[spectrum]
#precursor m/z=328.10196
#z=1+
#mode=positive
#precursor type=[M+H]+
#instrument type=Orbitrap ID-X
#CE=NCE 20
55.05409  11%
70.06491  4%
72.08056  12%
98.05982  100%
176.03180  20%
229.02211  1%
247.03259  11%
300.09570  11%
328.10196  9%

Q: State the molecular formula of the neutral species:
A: C13H12F3N5O2
Q: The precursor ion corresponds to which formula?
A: C13H13F3N5O2+
Q: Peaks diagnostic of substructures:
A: 70.06491 = pyrrolinium (proline/pyrrolidine immonium)
Q: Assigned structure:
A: c1(C(=O)N2CCCC2)nnn(-c2ccc(OC(F)(F)F)cc2)n1
